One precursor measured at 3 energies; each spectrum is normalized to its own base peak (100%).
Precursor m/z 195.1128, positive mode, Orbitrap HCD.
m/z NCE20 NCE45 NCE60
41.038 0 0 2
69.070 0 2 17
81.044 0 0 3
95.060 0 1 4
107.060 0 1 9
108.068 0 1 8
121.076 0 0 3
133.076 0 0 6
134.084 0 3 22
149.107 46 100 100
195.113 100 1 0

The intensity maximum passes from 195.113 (C10H15N2O2+) at low energy to 149.107 (C9H13N2+) at high energy.
What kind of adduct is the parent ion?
[M+H]+
Major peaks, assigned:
149.107 C9H13N2+, 134.084 C8H10N2+, 69.070 C5H9+
So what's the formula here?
C10H14N2O2
Annotated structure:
n12c(CC(=O)O)cnc1C(C)CCC2
